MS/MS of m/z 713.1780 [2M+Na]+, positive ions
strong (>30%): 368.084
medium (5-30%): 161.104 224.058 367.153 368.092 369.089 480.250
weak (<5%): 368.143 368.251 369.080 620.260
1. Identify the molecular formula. C14H17F2N3O3S
2. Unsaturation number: 7
3. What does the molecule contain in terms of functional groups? phenol, aniline nitrogen, sulfonamide, benzene ring, pyrazole, aryl fluoride
4. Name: N-(2,4-difluoro-6-hydroxyphenyl)-3,5-dimethyl-1-(propan-2-yl)-1H-pyrazole-4-sulfonamide
5. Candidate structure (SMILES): Oc1cc(F)cc(F)c1NS(=O)(=O)c1c(C)nn(C(C)C)c1C
6. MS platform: Bruker timsTOF Pro 2
7. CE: stepped 20/40/60 eV
8. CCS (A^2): 255.4
